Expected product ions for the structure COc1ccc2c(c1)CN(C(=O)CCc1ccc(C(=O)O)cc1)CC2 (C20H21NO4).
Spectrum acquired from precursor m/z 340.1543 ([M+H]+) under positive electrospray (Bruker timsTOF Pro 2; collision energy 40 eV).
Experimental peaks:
HIGH [>30%]:
135.081	131.049	149.060	105.070
MID [5-30%]:
164.107	135.044	162.091	103.054	147.080	322.143
LOW [<5%]:
79.055	132.081
Ion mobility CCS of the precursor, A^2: 181.0
